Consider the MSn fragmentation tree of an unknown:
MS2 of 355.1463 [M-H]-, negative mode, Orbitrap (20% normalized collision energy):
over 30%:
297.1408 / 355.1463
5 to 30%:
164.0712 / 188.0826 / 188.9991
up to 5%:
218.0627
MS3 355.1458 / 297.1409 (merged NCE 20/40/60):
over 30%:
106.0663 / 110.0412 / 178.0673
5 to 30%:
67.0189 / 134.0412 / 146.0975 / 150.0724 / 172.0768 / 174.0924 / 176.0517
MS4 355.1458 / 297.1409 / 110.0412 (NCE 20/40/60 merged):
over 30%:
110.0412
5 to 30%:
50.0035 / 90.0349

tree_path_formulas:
C20H20FN2O3-, minus C2H2O2 gives C18H18FN2O-, minus C12H13NO gives C6H5FN-
formula	C20H21FN2O3
smiles	Cc1ccc(OCC(=O)NCC2CC(=O)N(c3ccc(F)cc3)C2)cc1
